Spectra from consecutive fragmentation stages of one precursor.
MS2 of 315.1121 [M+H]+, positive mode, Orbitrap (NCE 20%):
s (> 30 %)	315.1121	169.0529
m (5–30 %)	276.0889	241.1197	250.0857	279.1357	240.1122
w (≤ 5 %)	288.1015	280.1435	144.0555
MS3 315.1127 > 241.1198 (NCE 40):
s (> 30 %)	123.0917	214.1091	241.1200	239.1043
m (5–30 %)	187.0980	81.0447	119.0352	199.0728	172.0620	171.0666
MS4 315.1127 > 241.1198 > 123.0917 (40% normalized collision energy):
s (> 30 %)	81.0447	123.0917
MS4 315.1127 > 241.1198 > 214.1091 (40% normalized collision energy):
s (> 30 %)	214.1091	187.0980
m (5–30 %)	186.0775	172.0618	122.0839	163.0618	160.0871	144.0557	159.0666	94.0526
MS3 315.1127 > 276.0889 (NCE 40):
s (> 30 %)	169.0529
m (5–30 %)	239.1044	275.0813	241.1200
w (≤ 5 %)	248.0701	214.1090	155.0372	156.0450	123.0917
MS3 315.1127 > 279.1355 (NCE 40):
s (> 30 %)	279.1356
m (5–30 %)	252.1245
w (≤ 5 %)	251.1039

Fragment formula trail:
C15H16ClN6+ -(C3H3Cl)-> C12H13N6+ -(C5H2N4)-> C7H11N2+
C15H16ClN6+ -(C3H3Cl)-> C12H13N6+ -(CHN)-> C11H12N5+
C15H16ClN6+ -(C3H3)-> C12H13ClN6+
C15H16ClN6+ -(ClH)-> C15H15N6+
Formula	C15H15ClN6
Smiles	C#CCN(C)c1c(C#N)cnn1-c1nn2c(c1Cl)CCCC2
Name	Pyraclonil
